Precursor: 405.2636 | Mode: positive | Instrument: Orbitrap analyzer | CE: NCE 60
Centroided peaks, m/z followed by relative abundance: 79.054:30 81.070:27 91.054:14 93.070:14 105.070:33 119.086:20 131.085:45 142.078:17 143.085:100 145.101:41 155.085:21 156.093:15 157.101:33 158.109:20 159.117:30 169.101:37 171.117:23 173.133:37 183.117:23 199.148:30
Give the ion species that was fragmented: [M+H]+
Formulas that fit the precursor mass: C20H32F4N4 (0.0 ppm), C24H36O5 (+0.1 ppm), C21H37FO6 (-2.7 ppm), C15H35F3N6OS (+4.5 ppm), C19H37ClF4N2 (-4.5 ppm); 20 CHNOPSFCl formulas within 5 ppm
Elemental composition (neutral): C24H36O5
Formula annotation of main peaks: 173.133 C13H17+; 169.101 C13H13+; 159.117 C12H15+; 157.101 C12H13+; 145.101 C11H13+; 143.085 C11H11+; 131.085 C10H11+; 105.070 C8H9+
Identify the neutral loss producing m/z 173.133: C11H20O5
Natural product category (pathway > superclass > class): Polyketides / Cyclic polyketides / Monacolins and Monacolin derivatives
Present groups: ester; lactone; alcohol
Best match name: lovastatin
Translate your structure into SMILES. CCC(C)C(=O)OC1CC(C)C=C2C=CC(C)C(CCC3CC(O)CC(=O)O3)C21
Organisms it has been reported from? Aspergillus terreus, Monascus ruber, Monascus purpureus, Monascus pilosus and others
